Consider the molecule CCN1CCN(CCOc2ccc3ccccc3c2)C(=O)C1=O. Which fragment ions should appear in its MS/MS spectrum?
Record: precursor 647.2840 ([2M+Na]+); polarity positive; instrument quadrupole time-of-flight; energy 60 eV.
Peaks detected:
169.0978 (18), 191.0799 (15), 335.1368 (100)
CCS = 247.1
